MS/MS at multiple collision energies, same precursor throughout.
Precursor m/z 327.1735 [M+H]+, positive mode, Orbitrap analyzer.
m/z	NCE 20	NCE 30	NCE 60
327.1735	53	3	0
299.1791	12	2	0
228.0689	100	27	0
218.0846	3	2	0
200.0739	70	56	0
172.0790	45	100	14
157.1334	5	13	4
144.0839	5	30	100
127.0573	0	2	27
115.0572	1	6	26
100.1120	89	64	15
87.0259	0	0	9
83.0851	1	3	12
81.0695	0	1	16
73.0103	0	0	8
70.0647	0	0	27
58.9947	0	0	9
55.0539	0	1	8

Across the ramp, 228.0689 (C10H14NO3S+) is the base peak at the low end and 144.0839 (C7H14NS+) at the high end.
- Assigned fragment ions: 299.1791 C15H27N2O2S+; 228.0689 C10H14NO3S+; 200.0739 C9H14NO2S+; 172.0790 C8H14NOS+; 157.1334 C8H17N2O+; 144.0839 C7H14NS+; 127.0573 C7H11S+; 115.0572 C6H11S+
- Give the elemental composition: C16H26N2O3S
- Assigned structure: CCC1SC(CC)C(=O)N(CC(=O)NC2CCCCC2)C1=O
- Which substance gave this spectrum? N-cyclohexyl-2-(2,6-diethyl-3,5-dioxothiomorpholin-4-yl)acetamide
